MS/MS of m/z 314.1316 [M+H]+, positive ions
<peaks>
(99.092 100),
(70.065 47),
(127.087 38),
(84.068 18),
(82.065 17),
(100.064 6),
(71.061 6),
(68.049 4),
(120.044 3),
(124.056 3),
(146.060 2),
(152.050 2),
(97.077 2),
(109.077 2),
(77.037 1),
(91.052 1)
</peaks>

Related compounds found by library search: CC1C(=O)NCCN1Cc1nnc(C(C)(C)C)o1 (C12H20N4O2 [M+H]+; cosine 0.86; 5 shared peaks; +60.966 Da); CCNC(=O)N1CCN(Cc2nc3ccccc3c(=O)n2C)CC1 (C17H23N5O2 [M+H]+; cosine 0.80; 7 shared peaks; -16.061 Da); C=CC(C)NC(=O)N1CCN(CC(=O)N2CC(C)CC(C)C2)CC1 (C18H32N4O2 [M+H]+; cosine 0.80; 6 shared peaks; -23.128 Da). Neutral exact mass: 313.1238. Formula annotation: C14H17F2N3O3. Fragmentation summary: 127.087 C6H11N2O+; 99.092 C5H11N2+; 84.068 C4H8N2+; 82.065 C5H8N+; 70.065 C4H8N+. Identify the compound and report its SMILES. CC(C(=O)Nc1ccc(OC(F)F)cc1)N1CCNC(=O)C1. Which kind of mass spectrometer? Bruker timsTOF Pro 2. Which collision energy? 60 eV. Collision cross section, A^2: 171.7.
